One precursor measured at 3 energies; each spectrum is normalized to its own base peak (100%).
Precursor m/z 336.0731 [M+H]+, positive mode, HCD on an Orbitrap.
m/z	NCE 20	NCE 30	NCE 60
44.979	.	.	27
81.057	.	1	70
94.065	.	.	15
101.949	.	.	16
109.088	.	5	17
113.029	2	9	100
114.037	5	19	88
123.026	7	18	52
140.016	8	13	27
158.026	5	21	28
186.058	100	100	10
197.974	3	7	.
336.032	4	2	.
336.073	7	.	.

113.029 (C5H7NS+) becomes the base peak at high energy, while 186.058 (C8H12NO2S+) holds that role at low energy.
Formula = C16H17NO3S2
Smiles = S(CC(=O)Nc1cc(C)c(C(=O)OCC)s1)c1ccccc1
